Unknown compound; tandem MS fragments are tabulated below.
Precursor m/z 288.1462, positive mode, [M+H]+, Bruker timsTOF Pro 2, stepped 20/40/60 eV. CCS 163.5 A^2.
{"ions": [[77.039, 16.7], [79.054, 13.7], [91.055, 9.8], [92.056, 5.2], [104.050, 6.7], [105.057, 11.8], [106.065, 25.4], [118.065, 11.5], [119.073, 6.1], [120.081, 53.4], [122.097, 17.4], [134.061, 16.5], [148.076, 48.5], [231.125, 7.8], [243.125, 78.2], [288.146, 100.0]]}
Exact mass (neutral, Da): 287.1382. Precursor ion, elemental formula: C14H18N5O2+. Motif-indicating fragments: 77.039 = phenyl. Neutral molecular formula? C14H17N5O2. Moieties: amide, aniline nitrogen, benzene ring, pyrazole. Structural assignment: c1(NC(=O)c2cccc(N(C)C)c2)cnn(CC(N)=O)c1. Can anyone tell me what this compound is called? N-[1-(carbamoylmethyl)-1H-pyrazol-4-yl]-3-(dimethylamino)benzamide.
